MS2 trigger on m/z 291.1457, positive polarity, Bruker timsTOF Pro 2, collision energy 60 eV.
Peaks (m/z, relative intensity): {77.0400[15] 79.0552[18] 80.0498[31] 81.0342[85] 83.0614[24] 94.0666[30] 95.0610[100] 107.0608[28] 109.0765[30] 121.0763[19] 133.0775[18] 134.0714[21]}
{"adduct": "[M+H]+", "formula": "C14H18N4O3", "smiles": "Cn1cc(C2OCCC2NC(=O)NCc2ccco2)cn1"}
